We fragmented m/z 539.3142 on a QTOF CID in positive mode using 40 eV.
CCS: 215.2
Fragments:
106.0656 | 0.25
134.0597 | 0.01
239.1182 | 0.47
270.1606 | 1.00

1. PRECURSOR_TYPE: [2M+H]+
2. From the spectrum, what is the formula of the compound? C16H19N3O
3. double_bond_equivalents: 9
4. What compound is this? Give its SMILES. CNCc1cccc(NC(=O)Cc2ccc(C)nc2)c1
5. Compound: N-{3-[(methylamino)methyl]phenyl}-2-(6-methylpyridin-3-yl)acetamide
